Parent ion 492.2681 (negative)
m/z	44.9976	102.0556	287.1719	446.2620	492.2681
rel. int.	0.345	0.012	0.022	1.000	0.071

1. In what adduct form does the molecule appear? [M+HCOO]-
2. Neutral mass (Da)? 447.2693
3. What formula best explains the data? C19H37N5O7
4. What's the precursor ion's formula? C20H38N5O9-
5. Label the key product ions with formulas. 446.2620 C19H36N5O7-, 44.9976 CHO2-
6. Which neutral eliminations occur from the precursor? CH2O2 (formic acid from the adduct) to 446.2620
7. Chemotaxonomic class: Organooxygen compounds / Carbohydrates and carbohydrate conjugates
8. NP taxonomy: Carbohydrates / Polyols
9. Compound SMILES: CNC1C(O)C(OC2C(N)CC(N)C(OC3OC(CN)=CCC3N)C2O)OCC1(C)O
10. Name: sisomicin
11. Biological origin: Micromonospora inyonensis
12. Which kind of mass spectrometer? Orbitrap ID-X
13. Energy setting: NCE 15%
